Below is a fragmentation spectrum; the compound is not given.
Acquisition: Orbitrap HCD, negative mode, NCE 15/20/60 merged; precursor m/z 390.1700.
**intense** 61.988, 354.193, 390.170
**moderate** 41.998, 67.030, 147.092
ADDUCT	[M+Cl]-
FRAGMENTS	354.193 C19H24N5O2-; 147.092 C9H11N2-; 67.030 C3H3N2-; 41.998 CNO-
FORMULA	C19H25N5O2
RDBE	10
GROUPS	amide; alcohol; pyrazole; pyrimidine
SMILES	Cc1nc(C2CC2)nc(C)c1C(=O)NC1CC(Cn2cccn2)CC1O
